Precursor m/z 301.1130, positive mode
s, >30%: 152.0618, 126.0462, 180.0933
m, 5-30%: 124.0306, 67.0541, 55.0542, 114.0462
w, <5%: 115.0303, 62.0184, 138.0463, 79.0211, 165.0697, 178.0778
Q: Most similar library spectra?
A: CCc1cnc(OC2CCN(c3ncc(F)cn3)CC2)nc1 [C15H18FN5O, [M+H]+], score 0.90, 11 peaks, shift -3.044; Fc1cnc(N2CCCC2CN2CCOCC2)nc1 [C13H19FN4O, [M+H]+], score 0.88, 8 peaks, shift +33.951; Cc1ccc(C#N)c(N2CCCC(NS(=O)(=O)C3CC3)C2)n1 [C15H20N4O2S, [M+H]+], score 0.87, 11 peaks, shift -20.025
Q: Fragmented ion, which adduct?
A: [M+H]+
Q: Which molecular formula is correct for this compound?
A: C12H17FN4O2S
Q: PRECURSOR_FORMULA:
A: C12H18FN4O2S+
Q: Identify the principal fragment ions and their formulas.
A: 180.0933 C9H11FN3+, 152.0618 C7H7FN3+, 126.0462 C5H5FN3+, 124.0306 C5H3FN3+, 67.0541 C5H7+
Q: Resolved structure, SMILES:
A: O=S(=O)(NC1CCCN(c2ncc(F)cn2)C1)C1CC1
Q: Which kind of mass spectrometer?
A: Orbitrap ID-X
Q: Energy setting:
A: NCE 60%
